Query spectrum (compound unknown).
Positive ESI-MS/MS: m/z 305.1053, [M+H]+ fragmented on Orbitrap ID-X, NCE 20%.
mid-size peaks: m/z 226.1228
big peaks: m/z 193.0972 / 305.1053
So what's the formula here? C16H17ClN2O2
Name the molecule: 4-(2-chlorophenyl)-7,7-dimethyl-4,6,7,8-tetrahydroquinazoline-2,5(1H,3H)-dione
Can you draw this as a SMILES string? C12=C(CC(C)(C)CC1=O)NC(=O)NC2c1ccccc1Cl
